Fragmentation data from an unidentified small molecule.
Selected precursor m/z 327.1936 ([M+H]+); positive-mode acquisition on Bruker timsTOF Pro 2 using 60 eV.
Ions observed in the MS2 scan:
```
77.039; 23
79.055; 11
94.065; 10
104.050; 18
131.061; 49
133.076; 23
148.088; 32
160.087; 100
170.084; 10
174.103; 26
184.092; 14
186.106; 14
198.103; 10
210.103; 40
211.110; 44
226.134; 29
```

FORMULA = C17H22N6O
SMILES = Cc1cc(C)c(C#N)c(N2CCCC(O)(Cc3nncn3C)C2)n1
